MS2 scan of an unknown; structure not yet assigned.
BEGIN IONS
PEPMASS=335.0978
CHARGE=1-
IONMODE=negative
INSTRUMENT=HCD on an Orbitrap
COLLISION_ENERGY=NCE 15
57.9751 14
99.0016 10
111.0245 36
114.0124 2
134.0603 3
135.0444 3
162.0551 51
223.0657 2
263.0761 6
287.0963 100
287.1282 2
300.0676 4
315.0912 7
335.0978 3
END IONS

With [M-H]- as the ion type, we get M = 335.0978 + 1.0073 = 336.1051.
Exam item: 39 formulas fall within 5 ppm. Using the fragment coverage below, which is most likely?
C13H19F2N2O4P +0.1 ppm, 94%
C14H19ClF2N2O3 -0.4 ppm, 94%
C12H15F3N4O4 +1.6 ppm, 94%
C15H17FN4O2S -1.6 ppm, 99%
Top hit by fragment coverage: C15H17FN4O2S [-1.6 ppm, RDBE 9]
Can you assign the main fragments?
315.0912 C15H15N4O2S-, loss of hydrogen fluoride (FH)
287.0963 C14H15N4OS-, loss of CHFO
263.0761 C12H12FN4S-, loss of C3H4O2
162.0551 C9H8NO2-, loss of C6H8FN3S
99.0016 C3H3N2S-, loss of C12H13FN2O2
Conclusion: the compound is Cc1nnc(N2CC(NC(=O)C(C)Oc3ccccc3F)C2)s1, formula C15H17FN4O2S.
